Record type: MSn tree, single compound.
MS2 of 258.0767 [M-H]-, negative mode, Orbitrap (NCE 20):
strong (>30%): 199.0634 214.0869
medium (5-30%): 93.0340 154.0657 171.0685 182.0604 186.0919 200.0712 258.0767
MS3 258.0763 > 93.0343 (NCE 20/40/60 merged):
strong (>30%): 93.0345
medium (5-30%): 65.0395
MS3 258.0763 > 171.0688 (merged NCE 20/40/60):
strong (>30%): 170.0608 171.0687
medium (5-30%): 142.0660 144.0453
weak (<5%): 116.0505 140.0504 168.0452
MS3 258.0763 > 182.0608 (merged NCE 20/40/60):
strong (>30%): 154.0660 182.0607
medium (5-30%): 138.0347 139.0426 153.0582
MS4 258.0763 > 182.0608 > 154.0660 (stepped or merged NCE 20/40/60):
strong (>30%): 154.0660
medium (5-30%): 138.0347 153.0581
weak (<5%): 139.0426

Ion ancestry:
C14H12NO4- -(C3H3O3)-> C11H9NO-
C14H12NO4- -(C2H4O3)-> C12H8NO- -(CO)-> C11H8N-
Molecular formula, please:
C14H13NO4
Identify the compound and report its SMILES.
COc1ccc(C)cc1-n1cc(C(=O)O)ccc1=O
